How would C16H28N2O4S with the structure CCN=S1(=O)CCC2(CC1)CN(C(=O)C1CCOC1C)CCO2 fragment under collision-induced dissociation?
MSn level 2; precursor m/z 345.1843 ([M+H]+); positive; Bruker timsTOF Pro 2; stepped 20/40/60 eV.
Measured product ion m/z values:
mass_to_charge: [69.034,79.055,98.061,108.082,110.061,112.077,113.060,126.092,129.038,138.092,140.108,150.092,188.075,224.129,300.128,345.185]
I: [7.1,2.0,3.3,3.1,2.5,11.8,2.5,5.1,2.8,3.8,4.6,2.5,8.1,2.1,2.1,100.0]
label: ["C4H5O+","C6H7+","C5H8NO+","C7H10N+","C6H8NO+","C6H10NO+","C6H9O2+","C7H12NO+","C6H9OS+","C8H12NO+","C8H14NO+","C9H12NO+","C8H14NO2S+","C12H18NO3+","C14H22NO4S+","C16H29N2O4S+"]
Collision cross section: 183.3
